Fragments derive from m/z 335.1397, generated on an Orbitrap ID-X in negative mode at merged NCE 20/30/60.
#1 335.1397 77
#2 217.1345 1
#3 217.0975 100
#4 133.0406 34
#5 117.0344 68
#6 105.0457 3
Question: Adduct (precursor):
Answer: [M-H]-
Question: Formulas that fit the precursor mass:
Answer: C20H20N2O3 (-1.2 ppm), C17H21FN2O4 (-4.6 ppm), C8H23F2N6O4P (-5.0 ppm); 27 CHNOPSFCl formulas within 5 ppm
Question: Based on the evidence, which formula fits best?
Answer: C20H20N2O3
Question: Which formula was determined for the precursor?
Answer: C20H19N2O3-
Question: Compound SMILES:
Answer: CC(C)CC(=O)Nc1ccc(NC(=O)c2cc3ccccc3o2)cc1
